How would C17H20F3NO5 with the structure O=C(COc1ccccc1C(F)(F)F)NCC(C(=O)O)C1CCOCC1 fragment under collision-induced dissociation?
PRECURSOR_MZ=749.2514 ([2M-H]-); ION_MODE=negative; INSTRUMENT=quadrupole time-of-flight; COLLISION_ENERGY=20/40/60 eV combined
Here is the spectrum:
Intense: 374.1219 [C17H19F3NO5-]. Moderate: 161.0220 [C7H4F3O-]	218.0434 [C9H7F3NO2-]. Faint: 160.0381.
